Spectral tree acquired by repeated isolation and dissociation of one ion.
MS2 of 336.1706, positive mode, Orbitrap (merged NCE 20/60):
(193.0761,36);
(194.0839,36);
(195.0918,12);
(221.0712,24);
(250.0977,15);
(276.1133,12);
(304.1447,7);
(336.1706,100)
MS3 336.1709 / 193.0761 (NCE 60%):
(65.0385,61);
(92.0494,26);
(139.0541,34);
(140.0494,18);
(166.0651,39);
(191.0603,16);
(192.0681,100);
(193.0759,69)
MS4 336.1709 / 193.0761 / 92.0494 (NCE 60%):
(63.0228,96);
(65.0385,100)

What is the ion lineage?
C20H22N3O2+, minus C7H13NO2 gives C13H9N2+, minus C7H3N gives C6H6N+
1. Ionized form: [M+H]+
2. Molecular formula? C20H21N3O2
3. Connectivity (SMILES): COC1CCCN(C(=O)c2ccc(-n3cnc4ccccc43)cc2)C1
